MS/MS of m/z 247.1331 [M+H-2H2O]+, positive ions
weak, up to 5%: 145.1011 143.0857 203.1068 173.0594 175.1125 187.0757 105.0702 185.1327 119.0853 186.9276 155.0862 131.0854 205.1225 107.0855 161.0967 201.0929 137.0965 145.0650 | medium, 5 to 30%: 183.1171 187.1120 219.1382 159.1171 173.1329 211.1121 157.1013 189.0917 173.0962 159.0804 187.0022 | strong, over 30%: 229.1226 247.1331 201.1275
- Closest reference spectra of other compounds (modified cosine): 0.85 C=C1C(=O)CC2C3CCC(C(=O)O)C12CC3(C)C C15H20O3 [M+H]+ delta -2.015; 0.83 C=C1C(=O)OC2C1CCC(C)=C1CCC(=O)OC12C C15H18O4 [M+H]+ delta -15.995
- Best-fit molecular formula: C15H22O5
- What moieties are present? carboxylic acid; lactone; alcohol
- SMILES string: C=C1C(=O)OC2C1CCC(C)C(CCC(=O)O)C2(C)O
- MS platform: Orbitrap ID-X
- Collision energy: 20% (normalized)
